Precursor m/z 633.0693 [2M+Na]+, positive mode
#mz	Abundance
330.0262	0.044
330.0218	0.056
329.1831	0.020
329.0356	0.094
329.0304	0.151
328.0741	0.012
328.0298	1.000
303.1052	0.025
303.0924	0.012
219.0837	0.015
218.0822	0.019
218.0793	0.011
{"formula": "C11H15NO5S2", "groups": "ester; alcohol; methoxy; sulfonamide; thiophene", "smiles": "N(C)(C1(CO)CC1)S(=O)(=O)c1ccc(C(=O)OC)s1", "instrument": "Bruker timsTOF Pro 2", "collision_energy": "40 eV", "ccs": "247.9"}
